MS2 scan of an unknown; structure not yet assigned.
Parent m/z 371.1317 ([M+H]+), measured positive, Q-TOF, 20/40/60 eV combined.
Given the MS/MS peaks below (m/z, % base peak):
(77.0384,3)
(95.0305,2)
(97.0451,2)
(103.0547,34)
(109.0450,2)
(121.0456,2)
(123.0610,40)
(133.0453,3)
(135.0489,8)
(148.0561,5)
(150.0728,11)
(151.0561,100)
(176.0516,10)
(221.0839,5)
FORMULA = C19H16F2N4O2
SMILES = Cc1cc(F)ccc1-n1cc(C(=O)NC2CCOc3ccc(F)cc32)nn1
